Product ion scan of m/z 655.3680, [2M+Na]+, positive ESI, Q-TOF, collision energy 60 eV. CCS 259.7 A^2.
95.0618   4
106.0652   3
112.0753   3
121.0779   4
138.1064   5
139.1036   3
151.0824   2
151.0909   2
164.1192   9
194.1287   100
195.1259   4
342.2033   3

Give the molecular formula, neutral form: C17H24N4O2
Peak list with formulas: 194.1287 C10H16N3O+; 164.1192 C9H14N3+; 121.0779 C7H9N2+; 95.0618 C5H7N2+
Structural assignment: Cn1cc(C2CN(Cc3noc4c3CCCC4)CC2CO)cn1
